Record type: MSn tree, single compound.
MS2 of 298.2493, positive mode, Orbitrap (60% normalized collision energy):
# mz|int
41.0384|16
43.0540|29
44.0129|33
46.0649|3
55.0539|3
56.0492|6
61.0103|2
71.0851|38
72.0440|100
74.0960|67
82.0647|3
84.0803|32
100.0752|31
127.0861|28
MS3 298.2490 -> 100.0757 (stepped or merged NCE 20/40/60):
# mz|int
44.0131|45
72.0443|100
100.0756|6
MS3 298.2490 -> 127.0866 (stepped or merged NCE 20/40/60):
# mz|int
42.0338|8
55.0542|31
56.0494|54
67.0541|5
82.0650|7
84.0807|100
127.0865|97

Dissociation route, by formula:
C16H32N3O2+ -(C11H22N2O)-> C5H10NO+
C16H32N3O2+ -(C10H21NO)-> C6H11N2O+
Question: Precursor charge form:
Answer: [M+H]+
Question: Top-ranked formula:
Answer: C16H31N3O2
Question: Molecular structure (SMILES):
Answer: CCC(CC)C(=O)N1CCC(NC(=O)N(CC)CC)CC1
